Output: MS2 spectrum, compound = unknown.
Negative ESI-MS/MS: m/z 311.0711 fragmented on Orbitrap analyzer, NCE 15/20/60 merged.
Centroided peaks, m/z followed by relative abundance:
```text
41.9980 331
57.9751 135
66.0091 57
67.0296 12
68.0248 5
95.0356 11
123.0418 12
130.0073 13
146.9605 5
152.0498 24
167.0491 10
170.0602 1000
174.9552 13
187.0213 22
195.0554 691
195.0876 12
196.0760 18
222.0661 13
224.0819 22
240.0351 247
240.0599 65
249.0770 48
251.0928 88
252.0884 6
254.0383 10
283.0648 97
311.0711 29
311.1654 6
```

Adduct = [M-H]-
Formula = C14H12N6OS
Smiles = Cn1nnc(NC(=S)NC(=O)c2ccc3ccccc3c2)n1
